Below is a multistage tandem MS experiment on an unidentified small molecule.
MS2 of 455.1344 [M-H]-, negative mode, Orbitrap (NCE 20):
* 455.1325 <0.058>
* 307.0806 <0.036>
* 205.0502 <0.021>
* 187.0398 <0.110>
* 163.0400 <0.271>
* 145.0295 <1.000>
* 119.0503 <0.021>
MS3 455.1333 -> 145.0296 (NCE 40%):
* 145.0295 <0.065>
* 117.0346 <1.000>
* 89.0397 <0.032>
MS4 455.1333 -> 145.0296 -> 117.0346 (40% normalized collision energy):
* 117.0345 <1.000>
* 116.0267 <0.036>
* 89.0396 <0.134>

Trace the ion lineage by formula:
C24H23O9- -(C15H18O7)-> C9H5O2- -(CO)-> C8H5O-
Molecular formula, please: C24H24O9
What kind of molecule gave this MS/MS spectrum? Phenylpropanoids and polyketides > Cinnamic acids and derivatives > Cinnamic acid esters
Canonical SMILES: C(=O)(C=Cc1ccccc1)OC1OC(COC(=O)C=Cc2ccc(O)cc2)C(O)C(O)C1O
Name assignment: 1-O-Cinnamoyl-6-O-p-coumaroyl-b-D-glucopyranose
